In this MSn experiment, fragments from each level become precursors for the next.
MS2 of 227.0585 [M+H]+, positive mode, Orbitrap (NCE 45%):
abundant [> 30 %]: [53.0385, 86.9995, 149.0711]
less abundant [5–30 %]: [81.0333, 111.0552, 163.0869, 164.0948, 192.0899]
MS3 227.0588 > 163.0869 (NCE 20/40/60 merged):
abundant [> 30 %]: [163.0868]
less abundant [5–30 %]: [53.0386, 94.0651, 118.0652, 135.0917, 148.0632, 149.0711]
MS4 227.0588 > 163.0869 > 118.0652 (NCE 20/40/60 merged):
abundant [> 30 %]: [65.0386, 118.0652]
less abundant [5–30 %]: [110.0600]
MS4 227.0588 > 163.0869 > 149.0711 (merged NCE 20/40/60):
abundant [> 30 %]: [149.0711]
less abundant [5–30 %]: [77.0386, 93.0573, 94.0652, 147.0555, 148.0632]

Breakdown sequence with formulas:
C10H12ClN2O2+ -(CHClO)-> C9H11N2O+ -(CH3NO)-> C8H8N+
C10H12ClN2O2+ -(CHClO)-> C9H11N2O+ -(CH2)-> C8H9N2O+
{"formula": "C10H11ClN2O2", "smiles": "n12c(C)c(C)c(=O)n1c(=O)c(C)c2CCl", "name": "Monochlorobimane"}
